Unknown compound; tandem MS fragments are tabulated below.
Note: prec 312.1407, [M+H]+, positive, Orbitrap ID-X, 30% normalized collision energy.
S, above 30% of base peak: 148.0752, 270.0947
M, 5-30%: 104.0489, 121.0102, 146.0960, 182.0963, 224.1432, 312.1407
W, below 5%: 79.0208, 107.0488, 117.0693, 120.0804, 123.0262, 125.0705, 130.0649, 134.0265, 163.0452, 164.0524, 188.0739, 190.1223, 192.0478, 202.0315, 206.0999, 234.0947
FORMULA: C19H21NOS
GROUPS: lactam; thioether; benzene ring
SMILES: CC1SC(c2ccccc2)N(c2ccc(C(C)C)cc2)C1=O
